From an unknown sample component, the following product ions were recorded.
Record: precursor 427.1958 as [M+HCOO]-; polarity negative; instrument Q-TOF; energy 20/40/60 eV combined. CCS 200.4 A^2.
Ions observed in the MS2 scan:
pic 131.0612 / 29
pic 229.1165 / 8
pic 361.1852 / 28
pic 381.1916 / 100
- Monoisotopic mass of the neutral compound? 382.1980
- Precursor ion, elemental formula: C20H26F3N4O3-
- Annotate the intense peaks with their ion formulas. 381.1916 C19H24F3N4O-, 131.0612 C8H7N2-
- m/z 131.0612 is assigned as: C8H7N2-
- Precursor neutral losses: CH2O2 (formic acid from the adduct) to 381.1916
- Chemical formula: C19H25F3N4O
- double_bond_equivalents: 8
- What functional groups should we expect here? amide, tertiary amine, benzene ring, piperidine, imidazole, trifluoromethyl
- Predicted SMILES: Cn1c(C(C)(C)NC(=O)C2CCCN(CC(F)(F)F)C2)nc2ccccc21
- Which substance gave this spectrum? N-[2-(1-methyl-1H-1,3-benzodiazol-2-yl)propan-2-yl]-1-(2,2,2-trifluoroethyl)piperidine-3-carboxamide
